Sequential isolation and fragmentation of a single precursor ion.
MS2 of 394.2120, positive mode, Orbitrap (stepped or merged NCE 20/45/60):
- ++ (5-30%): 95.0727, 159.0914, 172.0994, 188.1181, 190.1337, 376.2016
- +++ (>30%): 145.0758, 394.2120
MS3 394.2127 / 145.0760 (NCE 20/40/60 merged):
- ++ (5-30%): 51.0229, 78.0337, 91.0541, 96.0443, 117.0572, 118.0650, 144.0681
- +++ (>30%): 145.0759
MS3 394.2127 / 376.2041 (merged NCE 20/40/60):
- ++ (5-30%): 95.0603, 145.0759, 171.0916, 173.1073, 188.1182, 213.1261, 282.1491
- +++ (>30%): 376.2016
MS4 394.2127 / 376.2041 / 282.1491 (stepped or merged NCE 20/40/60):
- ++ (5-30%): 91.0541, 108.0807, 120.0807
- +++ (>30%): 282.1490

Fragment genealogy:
C23H28N3O3+, minus C14H19NO3 gives C9H9N2+
C23H28N3O3+, minus H2O gives C23H26N3O2+, minus C5H6N2 gives C18H20NO2+
Q: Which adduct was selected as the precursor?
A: [M+H]+
Q: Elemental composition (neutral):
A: C23H27N3O3
Q: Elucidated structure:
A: c1cc2c(c(OCC(=O)N3CCC4CN(c5ccccn5)CC43)c1)OC(C)(C)C2
